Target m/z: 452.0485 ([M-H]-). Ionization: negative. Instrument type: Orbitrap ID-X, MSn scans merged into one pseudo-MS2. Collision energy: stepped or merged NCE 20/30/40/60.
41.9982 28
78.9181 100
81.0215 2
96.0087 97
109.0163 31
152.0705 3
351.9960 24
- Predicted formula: C23H20BrNO4
- Is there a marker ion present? 78.9181 = bromide, 41.9982 = cyanate
- Identify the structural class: Lignans, neolignans and related compounds > Aryltetralin lignans
- Which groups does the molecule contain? carboxylic acid; imide; benzene ring
- Which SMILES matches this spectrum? c1cccc2c1C1(Br)c3ccccc3C2C2C(=O)N(C(C(=O)O)C(C)C)C(=O)C21
